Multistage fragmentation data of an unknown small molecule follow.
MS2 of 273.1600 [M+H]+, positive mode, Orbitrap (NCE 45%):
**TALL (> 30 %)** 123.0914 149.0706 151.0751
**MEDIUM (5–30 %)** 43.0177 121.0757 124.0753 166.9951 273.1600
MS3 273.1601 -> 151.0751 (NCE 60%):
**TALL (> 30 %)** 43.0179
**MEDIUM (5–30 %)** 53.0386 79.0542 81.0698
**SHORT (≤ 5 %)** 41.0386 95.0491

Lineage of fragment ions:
C16H21N2O2+ -(C7H10N2)-> C9H11O2+
{"formula": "C16H20N2O2", "smiles": "Cc1ccc(NC(=O)c2cc(C(C)C)oc2C)c(C)n1"}
